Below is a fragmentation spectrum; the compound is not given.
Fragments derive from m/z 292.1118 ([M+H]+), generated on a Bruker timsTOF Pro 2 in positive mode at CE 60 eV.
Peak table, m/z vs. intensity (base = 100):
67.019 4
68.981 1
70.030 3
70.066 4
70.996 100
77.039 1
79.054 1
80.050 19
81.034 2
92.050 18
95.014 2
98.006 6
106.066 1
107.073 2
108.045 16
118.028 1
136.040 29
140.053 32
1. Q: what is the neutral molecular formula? C14H17N3O2S
2. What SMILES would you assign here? C(NC(=O)c1c[nH]c(C)cc1=O)c1csc(C(C)C)n1
